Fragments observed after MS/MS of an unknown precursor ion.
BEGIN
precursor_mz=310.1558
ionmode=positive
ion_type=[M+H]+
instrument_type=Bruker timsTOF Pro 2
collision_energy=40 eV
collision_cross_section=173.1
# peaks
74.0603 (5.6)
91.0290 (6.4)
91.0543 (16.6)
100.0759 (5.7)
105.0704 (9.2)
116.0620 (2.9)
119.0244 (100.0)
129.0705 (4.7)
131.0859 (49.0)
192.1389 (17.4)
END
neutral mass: 309.1477
precursor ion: C18H20N3O2+
fragments: 192.1389 C12H18NO+; 131.0859 C10H11+; 119.0244 C6H3N2O+; 105.0704 C8H9+; 100.0759 C5H10NO+; 91.0543 C7H7+; 91.0290 C5H3N2+; 74.0603 C3H8NO+
diagnostic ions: 100.0759 = methylene-morpholinium; 91.0543 = benzyl/tropylium
formula: C18H19N3O2
rdbe: 11
groups: amide, nitrile, benzene ring, morpholine
smiles: N#Cc1cc(C(=O)N2CCOC(CCc3ccccc3)C2)c[nH]1
